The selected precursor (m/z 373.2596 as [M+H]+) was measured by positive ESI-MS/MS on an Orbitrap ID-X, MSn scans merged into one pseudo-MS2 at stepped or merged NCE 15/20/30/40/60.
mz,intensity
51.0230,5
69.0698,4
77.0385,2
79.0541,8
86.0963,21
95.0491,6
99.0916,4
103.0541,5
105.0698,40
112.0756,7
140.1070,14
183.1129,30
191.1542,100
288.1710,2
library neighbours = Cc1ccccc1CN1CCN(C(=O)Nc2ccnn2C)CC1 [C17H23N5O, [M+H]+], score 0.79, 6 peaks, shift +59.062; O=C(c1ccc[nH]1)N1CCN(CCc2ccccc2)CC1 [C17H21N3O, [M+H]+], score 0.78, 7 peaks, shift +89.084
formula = C21H32N4O2
groups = amide; tertiary amine; urea; benzene ring; piperidine; piperazine
smiles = O=C(CCNC(=O)N1CCN(CCc2ccccc2)CC1)N1CCCCC1
